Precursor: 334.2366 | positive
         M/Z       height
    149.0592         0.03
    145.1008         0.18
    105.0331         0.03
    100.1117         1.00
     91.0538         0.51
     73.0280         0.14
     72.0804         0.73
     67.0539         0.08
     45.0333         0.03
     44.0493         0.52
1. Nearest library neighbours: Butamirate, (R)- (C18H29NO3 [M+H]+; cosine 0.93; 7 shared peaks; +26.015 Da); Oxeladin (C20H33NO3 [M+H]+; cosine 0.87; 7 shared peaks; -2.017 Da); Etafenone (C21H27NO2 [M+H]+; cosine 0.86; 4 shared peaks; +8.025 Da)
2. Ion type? [M+H]+
3. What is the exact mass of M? 333.2304
4. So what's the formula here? C20H31NO3
5. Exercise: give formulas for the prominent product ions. 100.1117 C6H14N+; 72.0804 C4H10N+; 44.0493 C2H6N+
6. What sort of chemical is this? Benzenoids / Benzene and substituted derivatives
7. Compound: carbetapentane
8. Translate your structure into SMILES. CCN(CC)CCOCCOC(=O)C1(c2ccccc2)CCCC1
9. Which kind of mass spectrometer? Orbitrap ID-X
10. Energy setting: 60% (normalized)
